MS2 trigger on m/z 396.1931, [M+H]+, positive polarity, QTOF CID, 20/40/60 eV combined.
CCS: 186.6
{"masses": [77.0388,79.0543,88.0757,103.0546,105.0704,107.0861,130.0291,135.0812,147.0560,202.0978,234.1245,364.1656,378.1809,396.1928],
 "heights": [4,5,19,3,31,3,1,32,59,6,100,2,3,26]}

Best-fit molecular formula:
C22H25N3O4
What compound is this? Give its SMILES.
COCCN(Cc1nc2ccccc2c(=O)[nH]1)C(=O)Cc1cc(C)ccc1OC
